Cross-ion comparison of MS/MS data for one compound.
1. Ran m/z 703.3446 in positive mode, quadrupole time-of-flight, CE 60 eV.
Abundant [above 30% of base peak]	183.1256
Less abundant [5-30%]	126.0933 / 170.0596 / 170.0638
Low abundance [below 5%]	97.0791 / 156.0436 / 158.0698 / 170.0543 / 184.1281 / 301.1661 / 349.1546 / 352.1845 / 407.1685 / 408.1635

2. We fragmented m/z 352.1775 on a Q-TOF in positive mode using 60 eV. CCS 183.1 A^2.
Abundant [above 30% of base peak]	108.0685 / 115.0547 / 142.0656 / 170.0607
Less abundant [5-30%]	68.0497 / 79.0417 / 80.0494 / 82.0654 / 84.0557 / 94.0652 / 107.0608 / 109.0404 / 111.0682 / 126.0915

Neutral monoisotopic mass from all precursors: 351.1687 from 703.3446 as [2M+H]+; 351.1702 from 352.1775 as [M+H]+.
MolecularFormula: C19H21N5O2. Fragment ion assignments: from the [M+H]+ precursor, 170.0607 C11H8NO+, 142.0656 C10H8N+, 108.0685 C6H8N2+, 107.0608 C6H7N2+, 82.0654 C5H8N+. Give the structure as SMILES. C(=O)(c1c[nH]cc1-c1ccccc1)N1CC(OC)C(c2cn(C)nn2)C1.
